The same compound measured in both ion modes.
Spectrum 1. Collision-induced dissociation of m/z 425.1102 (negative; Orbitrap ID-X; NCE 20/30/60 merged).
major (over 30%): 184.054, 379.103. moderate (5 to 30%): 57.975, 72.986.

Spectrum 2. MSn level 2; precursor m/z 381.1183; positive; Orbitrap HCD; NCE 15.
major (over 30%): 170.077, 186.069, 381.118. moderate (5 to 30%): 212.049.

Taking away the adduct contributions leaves 380.1120 from 425.1102 as [M+HCOO]-; 380.1110 from 381.1183 as [M+H]+.
1. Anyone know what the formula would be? C17H18F2N4O2S
2. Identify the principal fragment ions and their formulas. from the [M+H]+ precursor, 212.049 C8H10N3O2S+; 186.069 C7H12N3OS+; 170.077 C9H10F2N+
3. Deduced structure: O=C(Nc1nnc(C2CCOCC2)s1)NC1CC1c1c(F)cccc1F
